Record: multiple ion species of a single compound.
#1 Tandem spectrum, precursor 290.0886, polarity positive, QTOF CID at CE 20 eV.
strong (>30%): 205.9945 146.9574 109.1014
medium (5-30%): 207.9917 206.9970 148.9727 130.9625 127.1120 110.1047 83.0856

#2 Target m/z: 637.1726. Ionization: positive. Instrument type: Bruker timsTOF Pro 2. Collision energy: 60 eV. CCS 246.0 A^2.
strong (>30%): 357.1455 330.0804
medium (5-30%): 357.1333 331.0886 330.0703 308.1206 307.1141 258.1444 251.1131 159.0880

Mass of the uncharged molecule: 307.0919 from 290.0886 as [M+H-H2O]+; 307.0917 from 637.1726 as [2M+Na]+.
Question: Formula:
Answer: C12H21NO4S2
Question: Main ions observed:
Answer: from the [2M+Na]+ precursor, 330.0804 C12H21NNaO4S2+
Question: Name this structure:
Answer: N-(1,4-dihydroxy-5,5-dimethylhexan-2-yl)thiophene-2-sulfonamide
Question: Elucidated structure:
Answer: CC(C)(C)C(O)CC(CO)NS(=O)(=O)c1cccs1
